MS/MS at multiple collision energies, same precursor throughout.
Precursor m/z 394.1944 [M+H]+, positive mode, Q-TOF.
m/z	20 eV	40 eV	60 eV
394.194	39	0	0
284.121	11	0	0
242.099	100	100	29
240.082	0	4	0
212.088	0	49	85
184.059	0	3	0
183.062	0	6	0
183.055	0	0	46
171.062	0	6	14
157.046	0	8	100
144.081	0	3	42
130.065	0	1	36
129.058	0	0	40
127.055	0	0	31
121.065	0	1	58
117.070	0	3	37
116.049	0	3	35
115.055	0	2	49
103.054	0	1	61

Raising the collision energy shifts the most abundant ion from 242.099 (C12H14F2NO2+) to 157.046 (C8H7F2O+).
Main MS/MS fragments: 284.121 C13H16F2N3O2+, 242.099 C12H14F2NO2+, 212.088 C11H12F2NO+, 171.062 C9H9F2O+, 157.046 C8H7F2O+, 144.081 C10H10N+, 130.065 C9H8N+, 129.058 C9H7N+
Which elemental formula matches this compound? C20H25F2N3O3
Proposed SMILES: FC(F)Oc1cccc(C2CN(Cc3noc(C4CCCCC4)n3)CCO2)c1
